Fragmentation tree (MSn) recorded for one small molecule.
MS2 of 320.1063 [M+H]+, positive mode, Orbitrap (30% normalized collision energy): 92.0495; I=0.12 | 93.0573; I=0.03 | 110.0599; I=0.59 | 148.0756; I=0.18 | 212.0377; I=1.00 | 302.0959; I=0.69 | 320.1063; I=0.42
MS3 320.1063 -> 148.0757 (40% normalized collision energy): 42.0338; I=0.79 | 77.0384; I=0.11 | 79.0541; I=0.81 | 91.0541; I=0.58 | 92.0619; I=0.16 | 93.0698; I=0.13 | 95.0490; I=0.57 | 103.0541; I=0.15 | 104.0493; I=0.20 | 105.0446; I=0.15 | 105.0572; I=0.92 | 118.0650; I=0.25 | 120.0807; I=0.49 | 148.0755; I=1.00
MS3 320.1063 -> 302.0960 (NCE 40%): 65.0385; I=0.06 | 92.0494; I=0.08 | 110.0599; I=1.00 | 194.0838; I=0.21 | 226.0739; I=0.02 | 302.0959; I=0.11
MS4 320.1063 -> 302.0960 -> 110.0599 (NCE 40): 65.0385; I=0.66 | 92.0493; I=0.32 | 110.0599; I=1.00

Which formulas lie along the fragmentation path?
C15H18N3O3S+ -(H2O)-> C15H16N3O2S+
Based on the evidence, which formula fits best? C15H17N3O3S. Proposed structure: CN(C)S(=O)(=O)c1ccc(C(=O)NCc2ccccn2)cc1.
